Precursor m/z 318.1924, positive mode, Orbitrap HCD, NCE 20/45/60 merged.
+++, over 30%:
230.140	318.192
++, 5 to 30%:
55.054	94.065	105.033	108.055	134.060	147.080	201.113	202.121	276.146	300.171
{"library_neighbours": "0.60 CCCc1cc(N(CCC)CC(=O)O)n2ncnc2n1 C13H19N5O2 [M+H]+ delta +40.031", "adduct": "[M+H]+", "formula": "C16H23N5O2", "precursor_ion": "C16H24N5O2+", "fragments": "276.146 C13H18N5O2+, 230.140 C12H16N5+, 202.121 C11H14N4+, 201.113 C11H13N4+, 55.054 C4H7+", "groups": "amide, imidazole, pyrazole", "smiles": "CC(C)OCC(=O)Nc1c(-c2cnn(C)c2)nc2n1CCCC2"}
